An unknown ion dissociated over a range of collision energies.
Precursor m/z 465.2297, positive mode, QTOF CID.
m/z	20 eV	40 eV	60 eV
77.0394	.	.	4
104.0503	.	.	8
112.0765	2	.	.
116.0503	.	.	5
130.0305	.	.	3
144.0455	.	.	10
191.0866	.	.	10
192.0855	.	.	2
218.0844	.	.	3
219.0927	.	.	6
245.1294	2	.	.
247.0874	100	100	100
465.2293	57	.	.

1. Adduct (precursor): [M+H]+
2. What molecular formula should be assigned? C29H28N4O2
3. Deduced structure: c1cccc(-n2cc(C(=O)N3CCC(C(=O)NCc4ccccc4)CC3)c(-c3ccccc3)n2)c1
4. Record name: N-benzyl-1-(1,3-diphenyl-1H-pyrazole-4-carbonyl)piperidine-4-carboxamide
